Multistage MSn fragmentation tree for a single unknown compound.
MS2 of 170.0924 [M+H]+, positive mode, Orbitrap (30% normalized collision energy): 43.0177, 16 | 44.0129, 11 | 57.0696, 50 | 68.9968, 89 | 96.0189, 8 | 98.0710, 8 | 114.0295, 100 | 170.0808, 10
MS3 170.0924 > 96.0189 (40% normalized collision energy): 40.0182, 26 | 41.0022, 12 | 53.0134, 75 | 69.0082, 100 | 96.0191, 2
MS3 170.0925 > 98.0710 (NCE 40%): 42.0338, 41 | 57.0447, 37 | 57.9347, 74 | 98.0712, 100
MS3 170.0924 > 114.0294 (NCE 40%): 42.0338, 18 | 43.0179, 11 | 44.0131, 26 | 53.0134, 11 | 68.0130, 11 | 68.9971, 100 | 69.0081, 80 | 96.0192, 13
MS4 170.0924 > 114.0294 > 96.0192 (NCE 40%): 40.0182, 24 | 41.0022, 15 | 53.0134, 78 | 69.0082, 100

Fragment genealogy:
C7H12N3O2+ -(C4H10O)-> C3H2N3O+
C7H12N3O2+ -(C3H4O2)-> C4H8N3+
C7H12N3O2+ -(C4H8)-> C3H4N3O2+ -(H2O)-> C3H2N3O+
Formula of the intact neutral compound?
C7H11N3O2
Molecular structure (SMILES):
CC(C)(C)n1cc(C(=O)O)nn1
